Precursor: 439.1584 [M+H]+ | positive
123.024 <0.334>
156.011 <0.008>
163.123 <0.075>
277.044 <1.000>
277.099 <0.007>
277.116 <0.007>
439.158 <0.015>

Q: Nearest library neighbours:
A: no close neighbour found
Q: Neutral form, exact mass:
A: 438.1526
Q: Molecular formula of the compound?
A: C23H23FN4O2S
Q: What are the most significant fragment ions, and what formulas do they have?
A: 277.044 C13H10FN2O2S+, 163.123 C10H15N2+, 123.024 C7H4FO+
Q: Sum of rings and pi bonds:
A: 14
Q: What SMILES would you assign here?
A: c1cccc(N2CCN(C(=O)CCc3csc(NC(=O)c4ccc(F)cc4)n3)CC2)c1
Q: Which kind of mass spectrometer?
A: Orbitrap ID-X
Q: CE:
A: 30% (normalized)
